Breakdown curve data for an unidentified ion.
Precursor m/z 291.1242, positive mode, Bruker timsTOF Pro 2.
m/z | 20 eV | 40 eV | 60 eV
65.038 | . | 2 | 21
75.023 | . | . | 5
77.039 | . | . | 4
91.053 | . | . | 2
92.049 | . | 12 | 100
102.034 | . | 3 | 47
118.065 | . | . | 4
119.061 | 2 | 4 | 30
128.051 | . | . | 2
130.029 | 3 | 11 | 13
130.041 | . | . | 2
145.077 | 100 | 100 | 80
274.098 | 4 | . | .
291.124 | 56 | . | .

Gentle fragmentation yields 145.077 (C9H9N2+) as the main ion, while stronger fragmentation makes 92.049 (C6H6N+) the main ion.
ADDUCT	[M+H]+
FORMULA	C17H14N4O
SMILES	CC(NC(=O)c1ccc(C#N)cc1)c1nc2ccccc2[nH]1
